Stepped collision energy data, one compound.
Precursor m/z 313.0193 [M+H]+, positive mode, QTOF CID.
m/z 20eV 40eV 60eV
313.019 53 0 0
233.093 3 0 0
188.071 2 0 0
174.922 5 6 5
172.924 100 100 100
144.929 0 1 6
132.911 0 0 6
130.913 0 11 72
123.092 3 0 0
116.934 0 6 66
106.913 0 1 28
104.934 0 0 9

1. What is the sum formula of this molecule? C12H13BrN2O3
2. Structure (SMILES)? O=C1NCC2C1CCCN2C(=O)c1ccoc1Br
3. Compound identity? (4aR,7aS)-1-(2-bromofuran-3-carbonyl)-octahydro-1H-pyrrolo[3,4-b]pyridin-5-one
